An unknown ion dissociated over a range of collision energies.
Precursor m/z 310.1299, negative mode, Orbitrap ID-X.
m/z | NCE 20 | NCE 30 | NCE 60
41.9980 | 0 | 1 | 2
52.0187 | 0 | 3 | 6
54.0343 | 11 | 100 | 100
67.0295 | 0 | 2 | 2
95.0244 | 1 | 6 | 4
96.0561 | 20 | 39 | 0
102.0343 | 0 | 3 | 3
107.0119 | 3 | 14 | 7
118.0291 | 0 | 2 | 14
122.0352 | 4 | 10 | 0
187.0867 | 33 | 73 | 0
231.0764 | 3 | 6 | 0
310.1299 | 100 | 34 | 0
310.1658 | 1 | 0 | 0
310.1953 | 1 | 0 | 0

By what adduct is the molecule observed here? [M-H]-. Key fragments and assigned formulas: 187.0867 C11H11N2O-, 122.0352 C5H4N3O-, 107.0119 C4HN3O-, 96.0561 C4H6N3-. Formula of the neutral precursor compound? C16H17N5O2. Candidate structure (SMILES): COc1ccc(-c2cc(C(=O)Nc3cnn(C)c3)n(C)n2)cc1.
